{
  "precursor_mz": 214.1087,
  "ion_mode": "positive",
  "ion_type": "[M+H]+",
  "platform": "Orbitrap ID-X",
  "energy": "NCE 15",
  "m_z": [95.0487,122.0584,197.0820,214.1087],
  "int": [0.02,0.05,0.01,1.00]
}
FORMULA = C11H11N5
FRAGMENTS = 122.0584 C5H6N4+
GROUPS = benzene ring, pyridine
SMILES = Nc1ccc(N=Nc2ccccc2)c(N)n1
NAME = phenazopyridine
